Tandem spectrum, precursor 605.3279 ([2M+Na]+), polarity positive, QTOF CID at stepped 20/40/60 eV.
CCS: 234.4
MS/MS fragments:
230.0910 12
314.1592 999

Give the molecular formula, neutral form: C14H21N5O2. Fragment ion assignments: 314.1592 C14H21N5NaO2+. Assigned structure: CCCc1noc(CCCC(=O)Nc2cc(CC)n[nH]2)n1. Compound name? N-(3-ethyl-1H-pyrazol-5-yl)-4-(3-propyl-1,2,4-oxadiazol-5-yl)butanamide.
